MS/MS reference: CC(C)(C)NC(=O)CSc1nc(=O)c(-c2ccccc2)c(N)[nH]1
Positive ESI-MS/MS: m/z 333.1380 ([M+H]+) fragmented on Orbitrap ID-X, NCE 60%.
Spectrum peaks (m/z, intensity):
strong (>30%): 173.0710 [C10H9N2O+] 203.0273 [C10H7N2OS+]
medium (5-30%): 57.0698 [C4H9+] 117.0115 131.0603 144.0442 215.0274 [C11H7N2OS+] 232.0540 [C11H10N3OS+]
